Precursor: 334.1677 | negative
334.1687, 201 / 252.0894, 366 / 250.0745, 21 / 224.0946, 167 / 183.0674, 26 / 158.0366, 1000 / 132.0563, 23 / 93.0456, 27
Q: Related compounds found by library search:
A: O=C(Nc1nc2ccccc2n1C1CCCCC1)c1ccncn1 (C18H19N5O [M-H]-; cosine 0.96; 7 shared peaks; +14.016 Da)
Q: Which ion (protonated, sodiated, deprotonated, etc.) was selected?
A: [M-H]-
Q: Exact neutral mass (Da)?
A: 335.1746
Q: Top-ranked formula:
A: C19H21N5O
Q: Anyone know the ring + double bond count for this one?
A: 12
Q: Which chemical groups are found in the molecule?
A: amide; benzene ring; imidazole; pyrimidine
Q: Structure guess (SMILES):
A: Cc1nccc(C(=O)Nc2nc3ccccc3n2C2CCCCC2)n1
Q: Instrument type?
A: Bruker timsTOF Pro 2
Q: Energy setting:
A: 40 eV
Q: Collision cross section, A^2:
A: 185.5
